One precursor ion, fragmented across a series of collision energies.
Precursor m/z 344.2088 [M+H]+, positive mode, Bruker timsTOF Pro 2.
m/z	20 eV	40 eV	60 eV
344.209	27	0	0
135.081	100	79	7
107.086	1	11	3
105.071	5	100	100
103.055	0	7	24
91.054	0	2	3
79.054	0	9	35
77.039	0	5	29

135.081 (C9H11O+) dominates at low energy and 105.071 (C8H9+) at high energy.
1. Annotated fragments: 135.081 C9H11O+; 107.086 C8H11+; 105.071 C8H9+; 103.055 C8H7+; 79.054 C6H7+; 77.039 C6H5+
2. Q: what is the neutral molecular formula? C18H25N5O2
3. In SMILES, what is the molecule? COc1ccc(C)cc1CN1CCN(C(=O)CCn2cncn2)CC1
